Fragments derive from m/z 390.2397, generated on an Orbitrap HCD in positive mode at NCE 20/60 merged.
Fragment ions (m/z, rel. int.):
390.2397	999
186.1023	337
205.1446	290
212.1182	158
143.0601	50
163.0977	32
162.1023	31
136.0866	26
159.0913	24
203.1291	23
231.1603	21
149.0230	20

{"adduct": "[M+H]+", "formula": "C22H27N7", "groups": "aniline nitrogen; benzene ring; piperazine; pyrrolidine; pyrimidine", "smiles": "Cc1cc(N2CCN(c3nc4ccccc4nc3C)CC2)nc(N2CCCC2)n1", "name": "2-methyl-3-{4-[6-methyl-2-(pyrrolidin-1-yl)pyrimidin-4-yl]piperazin-1-yl}quinoxaline"}
